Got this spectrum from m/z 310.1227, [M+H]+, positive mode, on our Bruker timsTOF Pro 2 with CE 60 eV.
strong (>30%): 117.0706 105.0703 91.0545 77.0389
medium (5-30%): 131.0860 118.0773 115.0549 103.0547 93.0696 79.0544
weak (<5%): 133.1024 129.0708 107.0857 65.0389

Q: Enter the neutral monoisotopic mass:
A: 309.1147
Q: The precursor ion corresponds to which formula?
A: C14H20N3O3S+
Q: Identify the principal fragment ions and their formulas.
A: 118.0773 C9H10+; 117.0706 C9H9+; 115.0549 C9H7+; 79.0544 C6H7+; 77.0389 C6H5+
Q: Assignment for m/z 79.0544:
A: C6H7+
Q: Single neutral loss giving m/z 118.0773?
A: C5H10N3O3S
Q: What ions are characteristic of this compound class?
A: 77.0389 = phenyl
Q: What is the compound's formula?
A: C14H19N3O3S
Q: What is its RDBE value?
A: 7
Q: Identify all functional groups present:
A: sulfonamide, benzene ring
Q: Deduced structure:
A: Cc1noc(CNS(=O)(=O)c2ccc(C(C)(C)C)cc2)n1
